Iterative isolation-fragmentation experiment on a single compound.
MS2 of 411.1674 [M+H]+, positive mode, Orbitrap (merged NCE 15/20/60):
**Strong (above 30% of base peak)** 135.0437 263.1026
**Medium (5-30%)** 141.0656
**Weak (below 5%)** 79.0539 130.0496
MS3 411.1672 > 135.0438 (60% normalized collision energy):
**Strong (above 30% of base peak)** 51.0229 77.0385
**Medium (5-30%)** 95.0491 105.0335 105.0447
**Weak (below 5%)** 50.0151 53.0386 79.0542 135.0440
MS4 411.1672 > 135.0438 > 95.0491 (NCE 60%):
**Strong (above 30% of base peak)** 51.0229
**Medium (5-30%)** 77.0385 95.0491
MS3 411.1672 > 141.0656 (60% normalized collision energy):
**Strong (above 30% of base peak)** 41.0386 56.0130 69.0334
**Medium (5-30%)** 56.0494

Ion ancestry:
C21H23N4O5+ -(C13H16N4O3)-> C8H7O2+ -(C2O)-> C6H7O+
C21H23N4O5+ -(C15H14N2O3)-> C6H9N2O2+
Formula: C21H22N4O5
Smiles: O=C(CCCNC(=O)N1CC(=O)Nc2ccccc21)NCc1ccc2c(c1)OCO2
